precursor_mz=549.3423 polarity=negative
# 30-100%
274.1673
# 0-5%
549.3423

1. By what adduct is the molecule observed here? [2M-H]-
2. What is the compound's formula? C14H21N5O
3. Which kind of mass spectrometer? Bruker timsTOF Pro 2
4. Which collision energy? 20 eV
5. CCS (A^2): 240.3
